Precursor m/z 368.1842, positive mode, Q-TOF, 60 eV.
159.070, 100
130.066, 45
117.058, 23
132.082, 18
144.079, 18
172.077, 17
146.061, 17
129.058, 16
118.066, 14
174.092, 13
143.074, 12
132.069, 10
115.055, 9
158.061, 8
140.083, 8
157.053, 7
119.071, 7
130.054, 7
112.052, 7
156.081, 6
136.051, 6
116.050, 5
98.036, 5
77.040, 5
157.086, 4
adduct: [M+H]+
neutral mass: 367.1757
formula: C18H21N7O2
fragments: 157.053 C8H5N4+; 140.083 C6H10N3O+; 136.051 C6H6N3O+; 112.052 C4H6N3O+; 98.036 C3H4N3O+; 77.040 C6H5+
rdbe: 12
smiles: CCc1ccccc1-n1cc(C(=O)N2CCCC(c3nc(=O)[nH][nH]3)C2)nn1
